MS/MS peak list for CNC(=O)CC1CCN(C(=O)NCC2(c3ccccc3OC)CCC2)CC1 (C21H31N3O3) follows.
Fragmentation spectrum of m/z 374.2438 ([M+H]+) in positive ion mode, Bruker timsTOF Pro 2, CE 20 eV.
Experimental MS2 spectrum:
121.065; 33 [C8H9O+] | 126.092; 246 [C7H12NO+] | 140.108; 22 [C8H14NO+] | 157.134; 864 [C8H17N2O+] | 175.113; 84 [C12H15O+] | 183.114; 195 [C9H15N2O2+] | 200.140; 40 [C9H18N3O2+] | 374.245; 1000 [C21H32N3O3+]
